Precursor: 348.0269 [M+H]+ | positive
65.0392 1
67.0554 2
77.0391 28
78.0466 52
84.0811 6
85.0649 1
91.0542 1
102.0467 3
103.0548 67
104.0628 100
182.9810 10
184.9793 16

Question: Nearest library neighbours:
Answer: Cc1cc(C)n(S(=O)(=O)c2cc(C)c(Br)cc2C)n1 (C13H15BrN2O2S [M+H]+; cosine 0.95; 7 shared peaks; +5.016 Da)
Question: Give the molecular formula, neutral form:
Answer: C13H18BrNO3S
Question: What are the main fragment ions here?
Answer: 182.9810 C8H8Br+; 104.0628 C8H8+; 103.0548 C8H7+; 102.0467 C8H6+; 84.0811 C5H10N+; 77.0391 C6H5+
Question: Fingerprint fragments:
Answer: 77.0391 = phenyl
Question: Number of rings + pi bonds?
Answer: 5
Question: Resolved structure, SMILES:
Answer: Cc1cc(S(=O)(=O)NCC2CCCO2)c(C)cc1Br
Question: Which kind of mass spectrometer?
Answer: Bruker timsTOF Pro 2
Question: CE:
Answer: 60 eV
Question: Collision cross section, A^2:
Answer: 168.7
